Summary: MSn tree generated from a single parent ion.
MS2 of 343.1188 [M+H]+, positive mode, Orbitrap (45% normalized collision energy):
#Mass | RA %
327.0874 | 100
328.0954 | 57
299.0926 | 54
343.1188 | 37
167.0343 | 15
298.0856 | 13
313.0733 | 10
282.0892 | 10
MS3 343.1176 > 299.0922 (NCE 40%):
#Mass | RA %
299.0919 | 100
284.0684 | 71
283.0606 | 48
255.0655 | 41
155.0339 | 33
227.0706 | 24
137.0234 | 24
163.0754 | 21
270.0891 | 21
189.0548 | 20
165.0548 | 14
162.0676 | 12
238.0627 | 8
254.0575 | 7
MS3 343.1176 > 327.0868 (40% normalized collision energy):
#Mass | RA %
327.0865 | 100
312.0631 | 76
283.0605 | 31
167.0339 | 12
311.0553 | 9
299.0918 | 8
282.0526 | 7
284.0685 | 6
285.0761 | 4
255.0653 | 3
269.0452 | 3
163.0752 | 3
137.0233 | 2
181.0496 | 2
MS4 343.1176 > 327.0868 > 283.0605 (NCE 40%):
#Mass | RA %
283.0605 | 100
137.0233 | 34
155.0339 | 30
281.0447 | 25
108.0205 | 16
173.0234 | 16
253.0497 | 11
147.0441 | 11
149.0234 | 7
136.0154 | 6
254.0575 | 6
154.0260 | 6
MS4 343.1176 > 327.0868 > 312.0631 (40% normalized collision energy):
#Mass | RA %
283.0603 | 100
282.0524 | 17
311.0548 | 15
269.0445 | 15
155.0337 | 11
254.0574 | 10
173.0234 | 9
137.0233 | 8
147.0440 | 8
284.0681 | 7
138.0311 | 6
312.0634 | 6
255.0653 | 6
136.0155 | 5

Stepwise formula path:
C19H19O6+ -(C2H4O)-> C17H15O5+
C19H19O6+ -(CH4)-> C18H15O6+ -(C2H4O)-> C16H11O5+
C19H19O6+ -(CH4)-> C18H15O6+ -(CH3)-> C17H12O6+
- Deduce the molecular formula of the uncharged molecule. C19H18O6
- Predicted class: O-methylated flavonoids
- Origin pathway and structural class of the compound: Shikimates and Phenylpropanoids; Flavonoids
- Putative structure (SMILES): c1(=O)cc(-c2ccc(OC)c(OC)c2)oc2cc(OC)cc(OC)c12
- Can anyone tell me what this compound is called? 5,7,3',4'-Tetramethoxyflavone
- Where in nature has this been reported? Kaempferia parviflora, Boesenbergia rotunda, Piper porphyrophyllum, Piper cubeba
